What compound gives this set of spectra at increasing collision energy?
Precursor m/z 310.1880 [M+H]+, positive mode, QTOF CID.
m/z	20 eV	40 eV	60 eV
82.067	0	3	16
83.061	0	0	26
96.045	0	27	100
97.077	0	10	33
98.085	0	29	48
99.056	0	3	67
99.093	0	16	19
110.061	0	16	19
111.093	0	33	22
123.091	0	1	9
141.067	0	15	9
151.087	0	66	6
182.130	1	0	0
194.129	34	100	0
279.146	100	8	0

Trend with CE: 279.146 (C13H19N4O3+) dominant early, 96.045 (C5H6NO+) dominant late.
Q: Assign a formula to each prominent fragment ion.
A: 279.146 C13H19N4O3+, 194.129 C10H16N3O+, 151.087 C8H11N2O+, 141.067 C6H9N2O2+, 111.093 C6H11N2+, 110.061 C6H8NO+, 99.093 C5H11N2+, 99.056 C4H7N2O+
Q: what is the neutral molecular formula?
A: C14H23N5O3
Q: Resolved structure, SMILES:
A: CNC(=O)NC(=O)CCN1CCN(Cc2cc(C)no2)CC1
